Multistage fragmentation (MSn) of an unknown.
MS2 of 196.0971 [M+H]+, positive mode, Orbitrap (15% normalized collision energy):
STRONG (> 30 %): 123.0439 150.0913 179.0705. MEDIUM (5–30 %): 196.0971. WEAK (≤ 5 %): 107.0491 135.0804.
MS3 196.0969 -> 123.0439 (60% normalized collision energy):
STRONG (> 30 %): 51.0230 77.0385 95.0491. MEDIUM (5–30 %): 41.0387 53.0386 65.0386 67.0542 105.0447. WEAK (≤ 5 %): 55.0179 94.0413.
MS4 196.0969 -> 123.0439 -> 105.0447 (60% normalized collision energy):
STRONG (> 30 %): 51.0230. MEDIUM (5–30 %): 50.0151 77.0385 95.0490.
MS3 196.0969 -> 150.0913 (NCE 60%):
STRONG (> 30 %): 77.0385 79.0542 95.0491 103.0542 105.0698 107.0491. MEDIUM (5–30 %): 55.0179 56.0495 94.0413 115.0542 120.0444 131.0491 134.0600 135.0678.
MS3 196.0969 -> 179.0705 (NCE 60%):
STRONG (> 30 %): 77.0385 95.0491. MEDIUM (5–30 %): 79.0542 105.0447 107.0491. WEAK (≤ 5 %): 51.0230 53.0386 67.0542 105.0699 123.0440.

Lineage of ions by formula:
C10H14NO3+ -(CH2O2)-> C9H12NO+
C10H14NO3+ -(H3N)-> C10H11O3+
formula	C10H13NO3
class	Phenylpropanoic acids
name	Metyrosine
smiles	CC(N)(Cc1ccc(O)cc1)C(=O)O
